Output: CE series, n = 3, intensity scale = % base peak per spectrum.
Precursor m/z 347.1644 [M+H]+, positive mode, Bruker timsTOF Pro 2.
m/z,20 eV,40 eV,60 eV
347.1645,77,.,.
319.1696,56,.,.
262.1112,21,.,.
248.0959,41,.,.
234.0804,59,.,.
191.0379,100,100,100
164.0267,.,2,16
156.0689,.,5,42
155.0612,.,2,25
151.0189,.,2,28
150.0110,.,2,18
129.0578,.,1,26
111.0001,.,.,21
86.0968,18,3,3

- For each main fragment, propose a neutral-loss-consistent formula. 319.1696 C17H24ClN4+, 262.1112 C14H17ClN3+, 248.0959 C13H15ClN3+, 234.0804 C12H13ClN3+, 191.0379 C10H8ClN2+, 156.0689 C10H8N2+, 155.0612 C10H7N2+, 111.0001 C6H4Cl+
- From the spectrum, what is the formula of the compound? C18H23ClN4O
- Candidate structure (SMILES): CCCN1CCCN(Cc2ccn(-c3ccc(Cl)cc3)n2)CC1=O
